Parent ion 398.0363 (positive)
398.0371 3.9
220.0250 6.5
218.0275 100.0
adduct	[M+H]+
candidate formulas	C19H12ClN3O3S (+0.6 ppm), C12H6ClF6N7 (+3.2 ppm), C12H9ClFN9O2S (+4.5 ppm); 210 CHNOPSFCl formulas within 10 ppm
formula	C19H12ClN3O3S
smiles	O=S1(=O)c2cccc3cccc(c23)N1Cc1nc(-c2ccc(Cl)cc2)no1
instrument	Bruker timsTOF Pro 2
collision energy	20 eV
ccs	187.9
